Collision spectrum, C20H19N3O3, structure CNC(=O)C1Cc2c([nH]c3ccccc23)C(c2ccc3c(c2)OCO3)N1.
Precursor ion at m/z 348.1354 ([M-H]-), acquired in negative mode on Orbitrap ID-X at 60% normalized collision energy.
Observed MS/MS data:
            mz  INTENSITY (%)
      116.0499            100
      232.0757             22
      141.0449             15
      160.0505             11
       72.0448              9
      116.0135              6
      233.0838              5
